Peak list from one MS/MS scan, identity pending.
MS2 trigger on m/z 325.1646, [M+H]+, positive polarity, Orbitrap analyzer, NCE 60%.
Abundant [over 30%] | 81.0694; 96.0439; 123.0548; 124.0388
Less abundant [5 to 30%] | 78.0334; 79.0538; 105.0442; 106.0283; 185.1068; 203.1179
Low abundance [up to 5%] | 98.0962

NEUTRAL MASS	324.1586
PRECURSOR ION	C18H21N4O2+
FRAGMENTS	185.1068 C12H13N2+, 123.0548 C6H7N2O+, 106.0283 C6H4NO+, 96.0439 C5H6NO+, 81.0694 C6H9+
FORMULA	C18H20N4O2
RDBE	11
GROUPS	amide, pyridine
SMILES	O=C(NC1CCCCC1NC(=O)c1ccccn1)c1ccccn1
